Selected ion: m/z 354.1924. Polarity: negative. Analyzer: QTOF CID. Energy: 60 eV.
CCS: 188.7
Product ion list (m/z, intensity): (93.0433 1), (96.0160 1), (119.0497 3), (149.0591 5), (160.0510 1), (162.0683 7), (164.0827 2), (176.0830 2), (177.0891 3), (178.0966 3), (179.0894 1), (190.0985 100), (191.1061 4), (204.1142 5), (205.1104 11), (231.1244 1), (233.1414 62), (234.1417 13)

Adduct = [M-H]-
Neutral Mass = 355.2008
Fragments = 233.1414 C12H17N4O-; 205.1104 C10H13N4O-; 204.1142 C11H14N3O-; 190.0985 C10H12N3O-; 162.0683 C8H8N3O-
Formula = C19H25N5O2
Rdbe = 10
Name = 6-[1-(3,5-dimethyl-1H-pyrrole-2-carbonyl)pyrrolidin-3-yl]-2-(pyrrolidin-1-yl)pyrimidin-4-ol
Smiles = Cc1cc(C)c(C(=O)N2CCC(c3cc(O)nc(N4CCCC4)n3)C2)[nH]1
